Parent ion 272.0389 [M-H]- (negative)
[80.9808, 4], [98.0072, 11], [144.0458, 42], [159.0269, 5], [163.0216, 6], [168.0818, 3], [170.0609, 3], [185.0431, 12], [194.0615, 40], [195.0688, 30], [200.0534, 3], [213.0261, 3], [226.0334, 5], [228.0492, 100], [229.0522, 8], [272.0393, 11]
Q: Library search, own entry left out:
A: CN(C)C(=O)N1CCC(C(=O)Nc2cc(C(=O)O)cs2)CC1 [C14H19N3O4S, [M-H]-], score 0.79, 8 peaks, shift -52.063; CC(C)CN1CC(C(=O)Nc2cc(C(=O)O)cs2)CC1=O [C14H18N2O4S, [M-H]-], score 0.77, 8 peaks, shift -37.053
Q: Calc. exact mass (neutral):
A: 273.0460
Q: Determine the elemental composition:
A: C14H11NO3S
Q: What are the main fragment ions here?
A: 228.0492 C13H10NOS-; 144.0458 C9H6NO-; 98.0072 C4H4NS-
Q: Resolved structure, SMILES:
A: O=C(O)c1csc(NC(=O)C2Cc3ccccc32)c1
Q: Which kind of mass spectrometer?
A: Bruker timsTOF Pro 2
Q: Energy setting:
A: 20 eV
Q: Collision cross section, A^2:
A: 163.9
